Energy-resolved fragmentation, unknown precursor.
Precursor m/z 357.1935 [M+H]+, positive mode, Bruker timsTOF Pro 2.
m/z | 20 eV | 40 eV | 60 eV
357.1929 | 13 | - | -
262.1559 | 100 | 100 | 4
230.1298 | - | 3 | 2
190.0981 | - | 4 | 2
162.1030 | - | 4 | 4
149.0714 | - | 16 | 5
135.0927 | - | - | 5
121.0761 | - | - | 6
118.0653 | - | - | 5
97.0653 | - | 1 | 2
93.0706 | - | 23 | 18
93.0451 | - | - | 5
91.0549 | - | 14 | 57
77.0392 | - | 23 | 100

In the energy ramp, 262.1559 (C14H20N3O2+) starts as the base peak and 77.0392 (C6H5+) ends as it.
{"fragments": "262.1559 C14H20N3O2+; 149.0714 C8H9N2O+; 77.0392 C6H5+", "formula": "C19H24N4O3", "smiles": "CCc1nnc(C)cc1C(=O)N1CC(OC)CC1COc1cccnc1"}
